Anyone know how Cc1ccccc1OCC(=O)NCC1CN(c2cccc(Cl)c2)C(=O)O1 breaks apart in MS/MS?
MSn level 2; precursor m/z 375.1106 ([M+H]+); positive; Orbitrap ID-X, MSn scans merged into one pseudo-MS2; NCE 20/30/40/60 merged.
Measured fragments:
strong: 375.1102 [C19H20ClN2O4+] 239.0583 [C11H12ClN2O2+] 166.0417 [C9H9ClN+] 154.0416 [C8H9ClN+] 131.0727 [C9H9N+] 130.0650 [C9H8N+] 121.0646 [C8H9O+] 91.0540 [C7H7+] 65.0385 [C5H5+] 44.0494 [C2H6N+]
medium: 109.0645 [C7H9O+] 68.0492 [C4H6N+]
